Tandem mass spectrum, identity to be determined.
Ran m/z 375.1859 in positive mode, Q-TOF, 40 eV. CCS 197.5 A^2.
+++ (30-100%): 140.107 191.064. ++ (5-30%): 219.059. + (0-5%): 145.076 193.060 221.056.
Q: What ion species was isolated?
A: [M+H]+
Q: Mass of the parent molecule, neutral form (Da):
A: 374.1776
Q: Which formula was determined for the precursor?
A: C19H27N4O2S+
Q: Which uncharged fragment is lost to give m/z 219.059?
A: C8H16N2O
Q: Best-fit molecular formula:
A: C19H26N4O2S
Q: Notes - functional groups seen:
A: amide, lactam, nitrile, thioether, pyridine
Q: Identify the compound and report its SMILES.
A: Cc1nc(SCC(=O)NCCN2CCCCCC2=O)c(C#N)c(C)c1C
Q: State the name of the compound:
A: 2-[(3-cyano-4,5,6-trimethylpyridin-2-yl)sulfanyl]-N-[2-(2-oxoazepan-1-yl)ethyl]acetamide
